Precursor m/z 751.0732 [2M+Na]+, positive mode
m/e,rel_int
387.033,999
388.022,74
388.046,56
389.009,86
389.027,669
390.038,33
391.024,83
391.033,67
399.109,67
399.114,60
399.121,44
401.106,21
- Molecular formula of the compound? C14H18Cl2N2O3S
- Unsaturation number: 6
- Instrument: Bruker timsTOF Pro 2
- Which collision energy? 20 eV
- Collision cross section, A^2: 260.0
